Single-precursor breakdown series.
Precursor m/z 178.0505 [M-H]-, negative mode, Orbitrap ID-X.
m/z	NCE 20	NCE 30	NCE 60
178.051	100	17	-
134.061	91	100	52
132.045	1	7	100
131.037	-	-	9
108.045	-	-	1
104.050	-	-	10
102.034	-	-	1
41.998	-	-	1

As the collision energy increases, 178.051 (C9H8NO3-) gives way to 132.045 (C8H6NO-) as the dominant ion.
FRAGMENTS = 134.061 C8H8NO-, 132.045 C8H6NO-, 104.050 C7H6N-
FORMULA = C9H9NO3
CLASS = Organoheterocyclic compounds > Pyridines and derivatives
NAME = 2-hydroxy-6,7-dihydro-5H-cyclopenta[b]pyridine-3-carboxylic acid
SMILES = O=C(O)c1cc2c([nH]c1=O)CCC2
